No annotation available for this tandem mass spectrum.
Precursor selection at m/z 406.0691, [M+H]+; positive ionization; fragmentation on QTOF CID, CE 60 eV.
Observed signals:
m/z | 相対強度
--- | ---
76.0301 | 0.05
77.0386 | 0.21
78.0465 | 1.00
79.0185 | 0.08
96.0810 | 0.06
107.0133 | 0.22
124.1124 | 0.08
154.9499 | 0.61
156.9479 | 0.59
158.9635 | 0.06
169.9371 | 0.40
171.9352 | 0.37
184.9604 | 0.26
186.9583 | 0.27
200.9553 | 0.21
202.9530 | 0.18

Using [M+H]+, the arithmetic 406.0691 - 1.0073 gives 405.0618 Da for M.
Elemental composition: C16H24BrNO4S, +2.2 ppm, RDBE 5.
Interpreting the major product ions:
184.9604 C7H6BrO+, loss of C9H19NO3S
169.9371 C6H3BrO+, loss of C10H22NO3S
154.9499 C6H4Br+, loss of C10H21NO4S
124.1124 C8H14N+, loss of C8H11BrO4S
79.0185 C5H3O+, loss of C11H22BrNO3S
78.0465 C6H6+, loss of C10H19BrNO4S
77.0386 C6H5+, loss of C10H20BrNO4S; phenyl
Proposed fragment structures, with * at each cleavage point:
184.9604 *c1ccc(OC)c(Br)c1
169.9371 *Oc1ccc(*)cc1Br
154.9499 *c1ccc(*)c(Br)c1
These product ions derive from COc1ccc(S(=O)(=O)N2CCC(C(C)(C)C)C(O)C2)cc1Br, molecular formula C16H24BrNO4S.
